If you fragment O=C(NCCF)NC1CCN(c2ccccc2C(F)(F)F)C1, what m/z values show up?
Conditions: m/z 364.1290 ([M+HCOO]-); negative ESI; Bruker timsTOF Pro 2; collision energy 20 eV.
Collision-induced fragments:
Tall (>30%): [298.117 [C14H15F3N3O-]]
Medium (5-30%): [318.123 [C14H16F4N3O-], 364.128]
Short (<5%): [271.108]
CCS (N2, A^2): 178.1
